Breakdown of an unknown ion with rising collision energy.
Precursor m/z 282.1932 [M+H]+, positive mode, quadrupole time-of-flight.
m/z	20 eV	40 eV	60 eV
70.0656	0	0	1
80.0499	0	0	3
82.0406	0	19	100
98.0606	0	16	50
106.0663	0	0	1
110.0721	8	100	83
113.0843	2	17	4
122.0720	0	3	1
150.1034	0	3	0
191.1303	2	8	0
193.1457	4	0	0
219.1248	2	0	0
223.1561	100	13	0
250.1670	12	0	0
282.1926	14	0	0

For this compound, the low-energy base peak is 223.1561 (C11H19N4O+) and the high-energy base peak is 82.0406 (C3H4N3+).
Q: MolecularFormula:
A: C13H23N5O2
Q: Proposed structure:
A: CCn1ncc(CN2CCCC2(COC)C(=O)NC)n1
